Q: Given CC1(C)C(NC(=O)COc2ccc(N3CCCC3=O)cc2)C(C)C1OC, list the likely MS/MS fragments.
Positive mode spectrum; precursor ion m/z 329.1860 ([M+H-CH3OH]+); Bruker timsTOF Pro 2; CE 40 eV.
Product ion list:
strong (>30%): 95.086 96.083 160.077 162.092 178.087 190.087
medium (5-30%): 67.054 112.112 122.060 138.093 176.071 177.078
